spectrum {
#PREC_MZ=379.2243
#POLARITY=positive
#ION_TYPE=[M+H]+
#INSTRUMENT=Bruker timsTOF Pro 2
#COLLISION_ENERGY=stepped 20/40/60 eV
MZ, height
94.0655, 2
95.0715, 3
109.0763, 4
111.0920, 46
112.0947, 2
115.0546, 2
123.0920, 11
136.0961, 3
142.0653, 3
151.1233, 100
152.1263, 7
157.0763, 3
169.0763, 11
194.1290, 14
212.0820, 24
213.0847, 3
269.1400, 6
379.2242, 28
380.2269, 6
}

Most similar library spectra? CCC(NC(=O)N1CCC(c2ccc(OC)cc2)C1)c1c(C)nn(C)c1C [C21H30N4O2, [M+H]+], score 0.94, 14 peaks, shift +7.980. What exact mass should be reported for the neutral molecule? 378.2168. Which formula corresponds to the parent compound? C21H26N6O. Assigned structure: CCC(NC(=O)N1Cc2cnn(-c3ccccc3)c2C1)c1c(C)nn(C)c1C.
